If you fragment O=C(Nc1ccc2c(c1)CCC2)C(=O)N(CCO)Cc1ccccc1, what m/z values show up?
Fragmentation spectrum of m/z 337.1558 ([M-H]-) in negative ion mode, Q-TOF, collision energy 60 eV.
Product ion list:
High (>30%)	130.066 [C9H8N-],132.082 [C9H10N-]
Mid (5-30%)	129.057
Low (<5%)	77.039 [C6H5-],116.051 [C8H6N-],131.037 [C8H5NO-]
CCS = 191.9
